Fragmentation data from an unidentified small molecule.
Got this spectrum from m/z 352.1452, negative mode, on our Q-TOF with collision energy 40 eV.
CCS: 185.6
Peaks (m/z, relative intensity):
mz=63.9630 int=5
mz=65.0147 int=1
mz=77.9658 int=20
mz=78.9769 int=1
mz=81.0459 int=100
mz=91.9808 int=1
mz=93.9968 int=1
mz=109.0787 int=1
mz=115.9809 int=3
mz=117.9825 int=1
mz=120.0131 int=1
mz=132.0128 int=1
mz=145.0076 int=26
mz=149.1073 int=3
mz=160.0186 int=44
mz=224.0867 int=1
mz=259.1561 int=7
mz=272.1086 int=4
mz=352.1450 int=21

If [M-H]- is correct, the neutral compound is 352.1452 + 1.0073 = 353.1525 Da.
53 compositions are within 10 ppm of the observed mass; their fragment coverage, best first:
C12H24FN5O4S -2.3 ppm, 100%
C13H28N3O4PS -3.8 ppm, 100%
C15H23N5O3S +0.9 ppm, 99%
Tie-break: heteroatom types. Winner C15H23N5O3S (+0.9 ppm, RDBE 7); runner-up C12H24FN5O4S needs more element kinds.
Working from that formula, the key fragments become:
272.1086 C11H18N3O3S-, loss of C4H4N2
160.0186 C4H6N3O2S-, loss of C11H16N2O
145.0076 C4H5N2O2S-, loss of C11H17N3O
81.0459 C4H5N2-, loss of C11H17N3O3S
77.9658 NO2S-, loss of C15H22N4O
63.9630 O2S-, loss of C15H22N5O
Suggested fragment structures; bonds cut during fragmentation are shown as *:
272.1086 *S(=O)(=O)NCC1CCOC1c1c(C)nn(C)c1C
160.0186 *NS(=O)(=O)c1cnn(C)c1
145.0076 *S(=O)(=O)c1cnn(C)c1
81.0459 *c1cnn(C)c1
Everything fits O=S(=O)(NCC1CCOC1c1c(C)nn(C)c1C)c1cnn(C)c1, a C15H23N5O3S molecule.
